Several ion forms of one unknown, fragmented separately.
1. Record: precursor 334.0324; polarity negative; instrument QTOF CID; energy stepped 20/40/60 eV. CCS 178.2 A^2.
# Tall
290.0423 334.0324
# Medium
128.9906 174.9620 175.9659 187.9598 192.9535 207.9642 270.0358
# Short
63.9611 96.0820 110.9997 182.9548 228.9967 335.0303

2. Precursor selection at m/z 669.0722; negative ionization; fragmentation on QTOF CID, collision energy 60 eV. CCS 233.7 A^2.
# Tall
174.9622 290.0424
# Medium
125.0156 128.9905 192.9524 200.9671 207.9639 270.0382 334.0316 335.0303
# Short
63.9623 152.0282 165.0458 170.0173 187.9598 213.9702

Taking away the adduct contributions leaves 335.0397 from 334.0324 as [M-H]-; 335.0397 from 669.0722 as [2M-H]-.
FORMULA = C13H15ClFNO4S
FRAGMENTS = from the [2M-H]- precursor, 290.0424 C12H14ClFNO2S-, 207.9639 C6H4ClFNO2S-, 128.9905 C6H3ClF-, 63.9623 O2S-
SMILES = O=C(O)C1CCN(S(=O)(=O)c2cccc(Cl)c2F)C(C)C1
